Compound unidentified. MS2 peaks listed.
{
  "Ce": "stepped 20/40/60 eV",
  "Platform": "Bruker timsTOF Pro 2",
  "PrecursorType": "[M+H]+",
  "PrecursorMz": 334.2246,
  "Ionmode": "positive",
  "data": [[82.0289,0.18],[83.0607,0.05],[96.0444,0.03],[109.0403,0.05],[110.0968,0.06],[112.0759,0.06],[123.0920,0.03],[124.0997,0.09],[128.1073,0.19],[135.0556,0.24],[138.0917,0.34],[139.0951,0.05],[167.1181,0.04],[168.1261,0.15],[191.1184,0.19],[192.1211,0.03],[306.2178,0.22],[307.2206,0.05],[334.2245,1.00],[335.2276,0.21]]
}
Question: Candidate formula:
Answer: C17H27N5O2
Question: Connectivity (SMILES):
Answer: n1c(Cn2cc(CN3CC(C)OC(C)C3)nn2)coc1C(C)(C)C
